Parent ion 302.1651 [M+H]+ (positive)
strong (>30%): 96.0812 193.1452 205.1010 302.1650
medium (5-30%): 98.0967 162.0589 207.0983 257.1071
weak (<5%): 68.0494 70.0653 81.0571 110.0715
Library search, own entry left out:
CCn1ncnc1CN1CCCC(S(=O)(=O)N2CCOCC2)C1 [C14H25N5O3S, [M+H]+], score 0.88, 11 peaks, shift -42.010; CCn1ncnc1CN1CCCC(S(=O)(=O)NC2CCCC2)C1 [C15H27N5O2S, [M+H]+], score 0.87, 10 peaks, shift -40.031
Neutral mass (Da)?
301.1572
Composition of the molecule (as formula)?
C12H23N5O2S
Which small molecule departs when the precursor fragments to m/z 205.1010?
C4H7N3
Give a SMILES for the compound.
CCn1ncnc1CN1CCCC(S(=O)(=O)N(C)C)C1
MS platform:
Bruker timsTOF Pro 2
CE:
20/40/60 eV combined
Collision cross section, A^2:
165.2
